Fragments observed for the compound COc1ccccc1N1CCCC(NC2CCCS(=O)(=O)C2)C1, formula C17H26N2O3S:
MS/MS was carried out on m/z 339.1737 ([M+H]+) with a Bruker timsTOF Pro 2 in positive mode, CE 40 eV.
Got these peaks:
{"mz": [130.0657,131.0732,133.0528,134.0602,136.0761,147.0682,159.1046,160.0764,162.0920,174.0921,175.0991,190.1232],
 "intensity": [3,3,4,3,3,5,10,7,28,10,6,100]}
